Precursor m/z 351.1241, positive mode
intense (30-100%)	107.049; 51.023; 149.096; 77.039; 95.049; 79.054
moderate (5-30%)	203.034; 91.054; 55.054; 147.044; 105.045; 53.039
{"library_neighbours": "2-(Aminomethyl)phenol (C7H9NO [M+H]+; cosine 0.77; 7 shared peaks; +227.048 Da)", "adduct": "[M+H]+", "candidate_formulas": "C11H25ClFN2O5P (-1.5 ppm), C11H17ClF2N8O (-3.9 ppm), C21H18O5 (+4.0 ppm), C10H22F3N4O2PS (+4.3 ppm); 47 CHNOPSFCl formulas within 5 ppm", "formula": "C21H18O5", "fragments": "149.096 C10H13O+, 107.049 C7H7O+, 51.023 C4H3+", "diagnostic_ions": "77.039 = phenyl", "class": "Furanocoumarins", "name": "5-(4-Phenoxybutoxy)psoralen", "smiles": "O=c1ccc2c(OCCCCOc3ccccc3)c3ccoc3cc2o1", "instrument": "Orbitrap ID-X, MSn scans merged into one pseudo-MS2", "collision_energy": "NCE 20/30/40/60 merged"}
